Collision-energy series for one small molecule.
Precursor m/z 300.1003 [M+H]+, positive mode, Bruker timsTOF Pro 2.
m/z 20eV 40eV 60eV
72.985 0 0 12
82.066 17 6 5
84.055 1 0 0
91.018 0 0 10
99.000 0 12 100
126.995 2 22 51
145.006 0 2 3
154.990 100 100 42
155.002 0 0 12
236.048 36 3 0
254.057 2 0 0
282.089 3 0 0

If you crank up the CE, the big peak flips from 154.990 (C7H4ClO2+) to 99.000 (C5H4Cl+).
FRAGMENTS: 236.048 C12H11ClNO2+, 154.990 C7H4ClO2+, 126.995 C6H4ClO+, 99.000 C5H4Cl+, 91.018 C6H3O+, 82.066 C5H8N+
FORMULA: C14H18ClNO4
SMILES: CCOC1CC(O)(CNC(=O)c2ccc(Cl)c(O)c2)C1
